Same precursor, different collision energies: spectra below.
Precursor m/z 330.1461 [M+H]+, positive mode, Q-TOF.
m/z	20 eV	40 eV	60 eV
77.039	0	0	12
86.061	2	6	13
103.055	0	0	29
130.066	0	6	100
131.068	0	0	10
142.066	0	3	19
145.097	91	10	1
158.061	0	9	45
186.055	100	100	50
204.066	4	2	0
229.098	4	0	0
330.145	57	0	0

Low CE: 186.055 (C11H8NO2+) most intense. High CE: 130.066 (C9H8N+) most intense.
Question: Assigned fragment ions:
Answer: 186.055 C11H8NO2+; 158.061 C10H8NO+; 145.097 C6H13N2O2+; 142.066 C10H8N+; 130.066 C9H8N+; 86.061 C4H8NO+; 77.039 C6H5+
Question: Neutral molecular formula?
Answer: C17H19N3O4
Question: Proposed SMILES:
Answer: c1(C)cccc2c(O)c(C(=O)N3CCOC(C(=O)NC)C3)cnc12
